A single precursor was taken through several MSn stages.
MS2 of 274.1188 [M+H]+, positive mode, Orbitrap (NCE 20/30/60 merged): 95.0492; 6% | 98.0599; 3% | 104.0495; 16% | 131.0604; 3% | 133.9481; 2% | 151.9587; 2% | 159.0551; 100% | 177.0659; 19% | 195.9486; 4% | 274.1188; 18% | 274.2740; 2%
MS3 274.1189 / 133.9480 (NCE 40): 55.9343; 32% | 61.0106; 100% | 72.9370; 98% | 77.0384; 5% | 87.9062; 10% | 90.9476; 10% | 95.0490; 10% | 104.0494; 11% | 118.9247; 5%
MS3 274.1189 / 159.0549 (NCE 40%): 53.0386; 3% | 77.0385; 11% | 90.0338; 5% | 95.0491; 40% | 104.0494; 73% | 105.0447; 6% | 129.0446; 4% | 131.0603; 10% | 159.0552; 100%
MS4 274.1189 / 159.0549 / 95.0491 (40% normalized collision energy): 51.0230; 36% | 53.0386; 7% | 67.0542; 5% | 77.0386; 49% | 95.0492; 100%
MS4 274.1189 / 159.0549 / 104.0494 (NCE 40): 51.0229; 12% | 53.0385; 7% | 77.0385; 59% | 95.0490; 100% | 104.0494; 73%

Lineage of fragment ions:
C14H16N3O3+, minus C5H9NO2 gives C9H7N2O+, minus C2HNO gives C7H6N+
formula	C14H15N3O3
smiles	Cn1nc(C(=O)N2CCC(C(=O)O)C2)c2ccccc21
